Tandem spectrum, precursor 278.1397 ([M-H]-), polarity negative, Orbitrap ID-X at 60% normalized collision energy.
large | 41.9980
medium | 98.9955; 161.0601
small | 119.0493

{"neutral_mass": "279.1471", "formula": "C15H21NO4", "groups": "carboxylic acid, carbamate, benzene ring", "smiles": "CC(c1ccccc1)C(NC(=O)OC(C)(C)C)C(=O)O"}
